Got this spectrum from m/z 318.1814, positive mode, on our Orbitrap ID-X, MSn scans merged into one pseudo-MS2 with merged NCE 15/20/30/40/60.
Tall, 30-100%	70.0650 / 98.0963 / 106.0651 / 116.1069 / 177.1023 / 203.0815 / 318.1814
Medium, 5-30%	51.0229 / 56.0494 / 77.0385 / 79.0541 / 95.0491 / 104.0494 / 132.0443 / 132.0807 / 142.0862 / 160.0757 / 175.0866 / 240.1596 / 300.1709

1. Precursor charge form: [M+H]+
2. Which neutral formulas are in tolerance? C17H23N3O3 (+0.6 ppm), C10H23N9OS (-1.6 ppm), C12H26F3N3OS (-2.3 ppm), C12H24ClN7O (+3.3 ppm), C15H28NO4P (-4.6 ppm); 13 CHNOPSFCl formulas within 5 ppm
3. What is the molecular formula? C17H23N3O3
4. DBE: 8
5. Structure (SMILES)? CC1(O)CCCN(C(=O)NC2CCN(c3ccccc3)C2=O)C1
